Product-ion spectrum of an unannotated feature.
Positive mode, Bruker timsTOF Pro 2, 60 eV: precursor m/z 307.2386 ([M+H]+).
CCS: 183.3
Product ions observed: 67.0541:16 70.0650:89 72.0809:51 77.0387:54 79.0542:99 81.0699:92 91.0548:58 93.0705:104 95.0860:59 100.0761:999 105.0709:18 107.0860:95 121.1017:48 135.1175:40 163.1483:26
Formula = C18H30N2O2
Smiles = CC(NC(=O)CN1CCOCC1)C12CC3CC(CC(C3)C1)C2
